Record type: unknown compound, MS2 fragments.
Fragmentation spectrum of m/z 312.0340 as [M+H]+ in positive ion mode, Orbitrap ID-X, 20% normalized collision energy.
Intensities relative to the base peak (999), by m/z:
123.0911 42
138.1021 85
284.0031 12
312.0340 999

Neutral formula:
C12H14BrN3O2
Proposed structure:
CCn1nc(C)c(NC(=O)c2ccc(Br)o2)c1C
